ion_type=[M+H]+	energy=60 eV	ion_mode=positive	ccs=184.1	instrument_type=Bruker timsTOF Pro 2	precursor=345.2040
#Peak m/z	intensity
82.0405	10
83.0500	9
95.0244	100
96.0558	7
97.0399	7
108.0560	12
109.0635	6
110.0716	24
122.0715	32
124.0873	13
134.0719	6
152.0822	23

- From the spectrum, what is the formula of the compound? C17H24N6O2
- Structure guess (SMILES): CN(CC1OCCC1c1ncn[nH]1)C(=O)c1ccnn1CC1CCC1
